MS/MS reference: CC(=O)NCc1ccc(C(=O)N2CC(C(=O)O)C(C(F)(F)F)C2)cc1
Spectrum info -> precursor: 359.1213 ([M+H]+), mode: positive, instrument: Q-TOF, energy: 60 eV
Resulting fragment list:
Dominant, > 30 %:
89.0392 / 90.0473 / 91.0548 [C7H7+] / 106.0659 / 118.0418 [C8H6O+] / 134.0609 / 272.0900 [C13H13F3NO2+]
Intermediate, 5–30 %:
77.0390 [C6H5+] / 79.0547 [C6H7+] / 105.0341 / 118.0652 [C8H8N+] / 158.0970 / 176.0708 [C10H10NO2+] / 226.0844 [C12H11F3N+] / 236.0693 [C13H9F3N+] / 237.0775
